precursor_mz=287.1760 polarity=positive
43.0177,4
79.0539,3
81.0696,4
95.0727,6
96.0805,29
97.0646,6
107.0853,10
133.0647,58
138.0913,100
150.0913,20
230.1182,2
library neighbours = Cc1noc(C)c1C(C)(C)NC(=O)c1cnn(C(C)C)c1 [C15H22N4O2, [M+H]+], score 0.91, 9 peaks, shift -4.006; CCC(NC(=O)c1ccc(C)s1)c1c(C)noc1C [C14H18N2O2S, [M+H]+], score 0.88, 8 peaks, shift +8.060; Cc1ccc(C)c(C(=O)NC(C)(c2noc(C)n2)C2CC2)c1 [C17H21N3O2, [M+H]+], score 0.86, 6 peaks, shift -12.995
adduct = [M+H]+
neutral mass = 286.1681
formula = C17H22N2O2
fragments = 138.0913 C8H12NO+; 133.0647 C9H9O+; 96.0805 C6H10N+
smiles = CCC(NC(=O)c1ccc(C)cc1C)c1c(C)noc1C
instrument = Orbitrap ID-X
collision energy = 30% (normalized)
